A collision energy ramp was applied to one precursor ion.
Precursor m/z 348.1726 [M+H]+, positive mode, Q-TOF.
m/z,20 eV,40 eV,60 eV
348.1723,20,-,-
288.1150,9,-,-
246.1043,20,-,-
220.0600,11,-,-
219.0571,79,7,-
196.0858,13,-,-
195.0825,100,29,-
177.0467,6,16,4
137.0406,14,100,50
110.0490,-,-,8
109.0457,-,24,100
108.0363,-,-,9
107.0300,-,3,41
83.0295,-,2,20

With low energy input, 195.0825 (C11H12FO2+) is the prominent product ion; with high energy input, 109.0457 (C7H6F+) is.
{"formula": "C18H22FN3O3", "smiles": "Cc1nc(C2CCCN2C(=O)c2ccc(F)c(COC(C)C)c2)no1"}
